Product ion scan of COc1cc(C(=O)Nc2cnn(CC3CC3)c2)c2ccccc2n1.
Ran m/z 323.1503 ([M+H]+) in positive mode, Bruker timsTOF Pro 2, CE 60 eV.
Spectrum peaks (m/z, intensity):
89.039 11
101.038 11
116.050 68 C8H6N+
127.042 45 C9H5N+
128.049 37 C9H6N+
129.057 13 C9H7N+
130.065 66 C9H8N+
143.037 9
144.045 56 C9H6NO+
158.060 19 C10H8NO+
159.068 100
167.073 12
